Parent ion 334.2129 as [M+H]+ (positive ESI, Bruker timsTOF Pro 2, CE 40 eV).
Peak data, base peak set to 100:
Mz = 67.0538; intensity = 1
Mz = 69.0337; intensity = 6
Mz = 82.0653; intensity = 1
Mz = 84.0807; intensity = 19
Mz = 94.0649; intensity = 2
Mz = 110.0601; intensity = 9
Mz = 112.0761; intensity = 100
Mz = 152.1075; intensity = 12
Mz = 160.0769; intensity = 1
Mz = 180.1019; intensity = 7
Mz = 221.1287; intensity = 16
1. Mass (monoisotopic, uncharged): 333.2052
2. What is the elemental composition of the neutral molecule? C18H27N3O3
3. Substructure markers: 84.0807 = tetrahydropyridinium (piperidine type)
4. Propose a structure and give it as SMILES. CN(C)C(CNC(=O)C1CCN(C(=O)C2CC2)CC1)c1ccco1
